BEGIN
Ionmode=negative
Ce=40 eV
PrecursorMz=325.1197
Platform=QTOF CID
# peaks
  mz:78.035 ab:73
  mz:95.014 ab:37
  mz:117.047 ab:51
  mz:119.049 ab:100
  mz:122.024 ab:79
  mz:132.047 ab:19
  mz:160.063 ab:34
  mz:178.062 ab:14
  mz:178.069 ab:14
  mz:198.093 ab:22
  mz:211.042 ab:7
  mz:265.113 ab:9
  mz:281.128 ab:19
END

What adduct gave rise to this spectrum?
[M-H]-
Deduce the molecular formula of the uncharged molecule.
C18H18N2O4
Functional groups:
carboxylic acid; amide; benzene ring; pyridine; morpholine
Report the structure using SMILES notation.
CC1CN(C(=O)c2ccc(C(=O)O)nc2)C(c2ccccc2)CO1
